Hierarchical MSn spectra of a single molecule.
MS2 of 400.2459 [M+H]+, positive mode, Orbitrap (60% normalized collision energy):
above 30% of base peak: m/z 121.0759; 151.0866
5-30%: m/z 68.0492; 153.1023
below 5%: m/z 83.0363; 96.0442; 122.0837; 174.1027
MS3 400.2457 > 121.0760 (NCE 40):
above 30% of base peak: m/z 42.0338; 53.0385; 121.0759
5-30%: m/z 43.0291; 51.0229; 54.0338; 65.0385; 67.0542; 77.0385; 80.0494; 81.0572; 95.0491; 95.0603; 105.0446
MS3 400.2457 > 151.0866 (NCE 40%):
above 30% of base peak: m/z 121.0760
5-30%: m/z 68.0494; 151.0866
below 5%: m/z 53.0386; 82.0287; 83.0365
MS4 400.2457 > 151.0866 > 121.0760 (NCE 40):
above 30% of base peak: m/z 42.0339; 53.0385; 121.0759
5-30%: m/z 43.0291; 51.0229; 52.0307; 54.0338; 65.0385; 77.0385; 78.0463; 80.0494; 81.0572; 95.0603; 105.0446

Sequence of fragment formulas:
C20H30N7O2+ -(C13H21N5O2)-> C7H9N2+
C20H30N7O2+ -(C12H19N5O)-> C8H11N2O+ -(CH2O)-> C7H9N2+
FORMULA: C20H29N7O2
SMILES: CNC(=O)c1nc(C)c(C)c(N2CCC(NCc3nn(C)c4c3COCC4)C2)n1
